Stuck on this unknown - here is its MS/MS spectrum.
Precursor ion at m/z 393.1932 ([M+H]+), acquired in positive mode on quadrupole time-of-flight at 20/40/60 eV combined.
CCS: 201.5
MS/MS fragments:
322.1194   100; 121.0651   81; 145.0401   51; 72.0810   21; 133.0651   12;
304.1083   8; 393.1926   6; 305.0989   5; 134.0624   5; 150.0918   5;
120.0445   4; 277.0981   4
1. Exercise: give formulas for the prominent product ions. 322.1194 C18H16N3O3+; 304.1083 C18H14N3O2+; 150.0918 C9H12NO+; 145.0401 C8H5N2O+; 134.0624 C8H8NO+; 133.0651 C9H9O+; 121.0651 C8H9O+; 72.0810 C4H10N+
2. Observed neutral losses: C4H9N (pyrrolidine) to 322.1194
3. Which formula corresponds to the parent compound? C22H24N4O3
4. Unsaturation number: 13
5. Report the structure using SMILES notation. COc1ccc(C(CNC(=O)c2nc3ccccc3c(=O)[nH]2)N2CCCC2)cc1
6. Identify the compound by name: N-[2-(4-methoxyphenyl)-2-(pyrrolidin-1-yl)ethyl]-4-oxo-3,4-dihydroquinazoline-2-carboxamide
